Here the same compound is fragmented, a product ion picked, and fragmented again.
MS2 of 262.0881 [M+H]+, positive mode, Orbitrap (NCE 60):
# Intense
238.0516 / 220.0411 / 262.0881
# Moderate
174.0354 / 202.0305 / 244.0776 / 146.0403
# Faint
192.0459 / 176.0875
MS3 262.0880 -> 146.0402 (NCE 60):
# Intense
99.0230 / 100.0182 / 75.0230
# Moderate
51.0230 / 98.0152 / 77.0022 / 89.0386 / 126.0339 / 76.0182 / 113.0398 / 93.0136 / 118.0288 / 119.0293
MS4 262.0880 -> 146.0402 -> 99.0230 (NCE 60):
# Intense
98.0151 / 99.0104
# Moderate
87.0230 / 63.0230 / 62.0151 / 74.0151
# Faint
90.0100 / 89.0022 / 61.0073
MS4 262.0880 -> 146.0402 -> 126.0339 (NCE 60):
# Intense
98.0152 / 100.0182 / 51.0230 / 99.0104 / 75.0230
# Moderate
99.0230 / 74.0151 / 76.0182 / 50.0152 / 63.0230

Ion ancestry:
C14H13FNO3+ -(C5H8O3)-> C9H5FN+ -(CH2FN)-> C8H3+
C14H13FNO3+ -(C5H8O3)-> C9H5FN+ -(FH)-> C9H4N+
{"formula": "C14H12FNO3", "smiles": "C1CC(C)n2cc(C(=O)O)c(=O)c3cc(F)cc1c32", "name": "flumequine"}
